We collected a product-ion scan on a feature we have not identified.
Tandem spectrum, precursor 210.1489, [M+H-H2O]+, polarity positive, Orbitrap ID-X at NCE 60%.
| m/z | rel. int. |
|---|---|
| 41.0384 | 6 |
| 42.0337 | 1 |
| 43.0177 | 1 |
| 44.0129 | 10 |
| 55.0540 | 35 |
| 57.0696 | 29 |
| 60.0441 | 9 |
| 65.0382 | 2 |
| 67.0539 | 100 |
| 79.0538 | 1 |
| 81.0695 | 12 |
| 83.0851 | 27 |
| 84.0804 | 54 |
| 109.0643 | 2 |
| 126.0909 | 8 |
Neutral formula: C12H21NO3. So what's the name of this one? 1-[(tert-butylcarbamoyl)methyl]cyclopentane-1-carboxylic acid. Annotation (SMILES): CC(C)(C)NC(=O)CC1(C(=O)O)CCCC1.
